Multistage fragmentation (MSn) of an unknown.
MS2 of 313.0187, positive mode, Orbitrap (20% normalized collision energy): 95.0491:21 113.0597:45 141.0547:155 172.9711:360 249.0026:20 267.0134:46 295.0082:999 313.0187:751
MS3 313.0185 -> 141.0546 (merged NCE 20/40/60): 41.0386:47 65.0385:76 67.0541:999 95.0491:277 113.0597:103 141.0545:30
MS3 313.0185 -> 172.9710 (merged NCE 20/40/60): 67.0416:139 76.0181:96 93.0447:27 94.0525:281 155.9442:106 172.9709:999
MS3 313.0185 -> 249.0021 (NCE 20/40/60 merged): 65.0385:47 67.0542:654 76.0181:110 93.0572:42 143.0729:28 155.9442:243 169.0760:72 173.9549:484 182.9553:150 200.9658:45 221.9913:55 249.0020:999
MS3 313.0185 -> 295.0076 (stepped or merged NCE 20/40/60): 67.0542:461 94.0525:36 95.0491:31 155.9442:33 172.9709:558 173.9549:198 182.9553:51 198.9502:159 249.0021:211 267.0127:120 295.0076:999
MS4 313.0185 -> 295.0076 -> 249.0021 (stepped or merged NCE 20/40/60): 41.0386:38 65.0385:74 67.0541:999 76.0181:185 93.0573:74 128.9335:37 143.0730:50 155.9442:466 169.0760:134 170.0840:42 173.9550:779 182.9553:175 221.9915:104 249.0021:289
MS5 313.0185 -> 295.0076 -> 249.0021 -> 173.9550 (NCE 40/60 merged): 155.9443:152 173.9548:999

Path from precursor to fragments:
C12H14BrN2O3+ -(C5H5BrN2)-> C7H9O3+
C12H14BrN2O3+ -(C7H8O3)-> C5H6BrN2+
C12H14BrN2O3+ -(CH4O3)-> C11H10BrN2+
C12H14BrN2O3+ -(H2O)-> C12H12BrN2O2+ -(CH2O2)-> C11H10BrN2+
Question: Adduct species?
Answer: [M+H]+
Question: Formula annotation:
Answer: C12H13BrN2O3
Question: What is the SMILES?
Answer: C1CC(C(=O)Nc2ccc(Br)cn2)CC1C(=O)O
